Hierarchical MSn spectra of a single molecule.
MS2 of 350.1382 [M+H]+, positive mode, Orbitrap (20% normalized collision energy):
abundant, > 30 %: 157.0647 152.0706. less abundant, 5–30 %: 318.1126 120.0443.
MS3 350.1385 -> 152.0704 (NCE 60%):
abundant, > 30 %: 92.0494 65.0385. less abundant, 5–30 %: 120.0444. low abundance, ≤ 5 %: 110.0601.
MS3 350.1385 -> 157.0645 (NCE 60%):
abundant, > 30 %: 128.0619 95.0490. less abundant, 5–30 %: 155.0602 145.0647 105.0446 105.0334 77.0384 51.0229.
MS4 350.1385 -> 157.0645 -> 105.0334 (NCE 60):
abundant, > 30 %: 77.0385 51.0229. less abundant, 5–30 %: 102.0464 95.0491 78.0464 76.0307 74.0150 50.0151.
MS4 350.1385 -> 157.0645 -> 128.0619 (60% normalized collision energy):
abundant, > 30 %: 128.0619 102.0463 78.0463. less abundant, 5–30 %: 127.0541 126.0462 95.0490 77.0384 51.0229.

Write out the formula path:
C21H20NO4+ -(C13H10O2)-> C8H10NO2+
C21H20NO4+ -(C10H11NO3)-> C11H9O+ -(C4H4)-> C7H5O+
C21H20NO4+ -(C10H11NO3)-> C11H9O+ -(CHO)-> C10H8+
Give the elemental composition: C21H19NO4. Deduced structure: COC(=O)c1ccccc1NC(=O)CCc1ccc(-c2ccccc2)o1.
